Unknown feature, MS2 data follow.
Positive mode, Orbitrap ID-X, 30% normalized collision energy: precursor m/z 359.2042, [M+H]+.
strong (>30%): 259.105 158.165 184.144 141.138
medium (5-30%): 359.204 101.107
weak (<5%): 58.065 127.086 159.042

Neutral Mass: 358.1980
Precursor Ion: C17H26F3N4O+
Fragments: 259.105 C12H14F3N2O+; 184.144 C9H18N3O+; 158.165 C8H20N3+
Formula: C17H25F3N4O
Rdbe: 6
Groups: tertiary amine; urea; benzene ring; piperazine; trifluoromethyl
Smiles: CN1CCN(CC(C)NC(=O)NCc2cccc(C(F)(F)F)c2)CC1
